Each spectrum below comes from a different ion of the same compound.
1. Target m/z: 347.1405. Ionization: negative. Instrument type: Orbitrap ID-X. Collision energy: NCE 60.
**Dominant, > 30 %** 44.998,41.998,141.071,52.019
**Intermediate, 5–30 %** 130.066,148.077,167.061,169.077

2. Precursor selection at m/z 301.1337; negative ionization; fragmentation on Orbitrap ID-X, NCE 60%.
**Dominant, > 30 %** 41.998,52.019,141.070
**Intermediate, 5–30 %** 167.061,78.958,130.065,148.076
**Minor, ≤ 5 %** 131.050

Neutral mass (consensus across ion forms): 302.1423 from 347.1405 as [M+HCOO]-, 302.1410 from 301.1337 as [M-H]-
Question: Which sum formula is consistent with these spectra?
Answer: C20H18N2O
Question: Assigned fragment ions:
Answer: from the [M-H]- precursor, 167.061 C11H7N2-; 148.076 C9H10NO-; 130.065 C9H8N-; 52.019 C3H2N-; 41.998 CNO-
Question: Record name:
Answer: N'-(1-naphthylmethylene)-3-phenylpropanohydrazide
Question: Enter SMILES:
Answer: O=C(CCc1ccccc1)NN=Cc1cccc2ccccc12
